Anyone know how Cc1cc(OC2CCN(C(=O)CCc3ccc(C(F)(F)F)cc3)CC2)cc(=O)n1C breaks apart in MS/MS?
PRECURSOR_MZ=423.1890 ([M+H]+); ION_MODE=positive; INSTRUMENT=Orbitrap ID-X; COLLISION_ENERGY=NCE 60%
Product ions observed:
INTENSE | 84.0804; 140.0703
MODERATE | 55.0540; 56.0492; 98.0597
FAINT | 153.0507; 173.0572
